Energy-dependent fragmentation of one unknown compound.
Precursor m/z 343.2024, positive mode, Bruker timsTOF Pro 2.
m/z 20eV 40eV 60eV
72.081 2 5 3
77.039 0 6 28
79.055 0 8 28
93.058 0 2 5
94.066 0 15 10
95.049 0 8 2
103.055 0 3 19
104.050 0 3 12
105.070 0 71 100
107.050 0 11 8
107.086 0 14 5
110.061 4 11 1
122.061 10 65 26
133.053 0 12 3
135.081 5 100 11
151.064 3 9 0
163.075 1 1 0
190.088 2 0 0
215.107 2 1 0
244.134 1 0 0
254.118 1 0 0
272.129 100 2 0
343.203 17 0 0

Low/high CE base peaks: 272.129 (C16H18NO3+) / 105.070 (C8H9+).
Q: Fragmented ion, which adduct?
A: [M+H]+
Q: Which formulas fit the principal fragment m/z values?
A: 272.129 C16H18NO3+, 135.081 C9H11O+, 133.053 C8H7NO+, 122.061 C7H8NO+, 110.061 C6H8NO+, 107.086 C8H11+, 107.050 C7H7O+, 105.070 C8H9+
Q: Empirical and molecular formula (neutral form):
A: C20H26N2O3
Q: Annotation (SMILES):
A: Cc1cccc(OCC(=O)NCC(c2ccco2)N2CCCC2)c1C
